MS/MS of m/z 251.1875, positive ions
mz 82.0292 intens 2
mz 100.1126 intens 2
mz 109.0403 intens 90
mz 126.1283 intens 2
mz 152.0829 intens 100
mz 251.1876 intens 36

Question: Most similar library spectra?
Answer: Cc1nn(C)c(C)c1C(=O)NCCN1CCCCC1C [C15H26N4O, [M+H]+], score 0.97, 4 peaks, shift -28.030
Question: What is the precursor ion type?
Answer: [M+H]+
Question: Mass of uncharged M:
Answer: 250.1794
Question: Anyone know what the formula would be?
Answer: C13H22N4O
Question: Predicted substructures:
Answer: amide; tertiary amine; piperidine; pyrazole
Question: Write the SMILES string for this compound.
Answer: CC1CCCN(CCNC(=O)c2cnn(C)c2)C1
Question: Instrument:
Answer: Bruker timsTOF Pro 2
Question: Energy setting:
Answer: 20/40/60 eV combined
Question: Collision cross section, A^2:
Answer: 159.7
